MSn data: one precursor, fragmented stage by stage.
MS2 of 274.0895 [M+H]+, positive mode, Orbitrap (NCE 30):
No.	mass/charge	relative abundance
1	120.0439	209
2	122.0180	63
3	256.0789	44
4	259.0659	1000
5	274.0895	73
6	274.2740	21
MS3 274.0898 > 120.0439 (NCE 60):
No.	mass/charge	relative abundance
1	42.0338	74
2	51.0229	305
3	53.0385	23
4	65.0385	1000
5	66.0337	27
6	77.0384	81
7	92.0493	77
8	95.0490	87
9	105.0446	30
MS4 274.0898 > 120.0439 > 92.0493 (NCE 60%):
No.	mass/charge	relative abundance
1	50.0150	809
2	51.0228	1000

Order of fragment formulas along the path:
C15H16NO2S+ -(C8H10OS)-> C7H6NO+ -(CO)-> C6H6N+
FORMULA: C15H15NO2S
SMILES: Cc1ccc(C(=O)Cc2ccc([S+](C)[O-])cc2)cn1
